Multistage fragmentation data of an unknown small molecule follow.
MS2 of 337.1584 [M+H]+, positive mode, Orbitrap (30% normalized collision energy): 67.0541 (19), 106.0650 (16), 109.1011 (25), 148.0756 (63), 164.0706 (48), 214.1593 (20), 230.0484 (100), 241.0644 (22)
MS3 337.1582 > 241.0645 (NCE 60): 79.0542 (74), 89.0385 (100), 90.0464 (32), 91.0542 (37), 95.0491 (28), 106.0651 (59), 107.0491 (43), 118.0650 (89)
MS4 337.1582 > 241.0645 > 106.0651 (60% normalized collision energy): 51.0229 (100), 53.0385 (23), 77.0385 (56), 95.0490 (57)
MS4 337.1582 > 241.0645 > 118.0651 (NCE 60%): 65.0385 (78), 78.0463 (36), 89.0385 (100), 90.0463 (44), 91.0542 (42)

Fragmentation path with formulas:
C17H25N2O3S+ -(C7H12)-> C10H13N2O3S+ -(C3H5NO3S)-> C7H8N+
C17H25N2O3S+ -(C7H12)-> C10H13N2O3S+ -(C2H5NO3S)-> C8H8N+
Predicted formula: C17H24N2O3S
SMILES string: CC(=O)NCc1ccc(S(=O)(=O)N2CC3(CCCCC3)C2)cc1
